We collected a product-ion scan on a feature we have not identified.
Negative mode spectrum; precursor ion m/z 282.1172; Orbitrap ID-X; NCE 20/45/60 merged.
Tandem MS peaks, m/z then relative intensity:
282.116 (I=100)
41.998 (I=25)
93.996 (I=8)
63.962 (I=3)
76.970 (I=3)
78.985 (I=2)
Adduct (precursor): [M-H]-
Determine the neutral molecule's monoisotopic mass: 283.1242
Determine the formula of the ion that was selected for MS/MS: C14H20NO3S-
Identify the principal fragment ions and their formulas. 93.996 CH4NO2S-, 63.962 O2S-, 41.998 CNO-
Suggest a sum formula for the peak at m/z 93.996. CH4NO2S-
Which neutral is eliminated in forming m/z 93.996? C13H16O
Structurally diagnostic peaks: 41.998 = cyanate
Which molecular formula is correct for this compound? C14H21NO3S
RDB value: 5
Which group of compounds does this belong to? Prenol lipids / Monoterpenoids
Groups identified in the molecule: amide, sulfonamide, benzene ring
What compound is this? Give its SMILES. CC(C)Cc1ccc(C(C)C(=O)NS(C)(=O)=O)cc1
State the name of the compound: reparixin
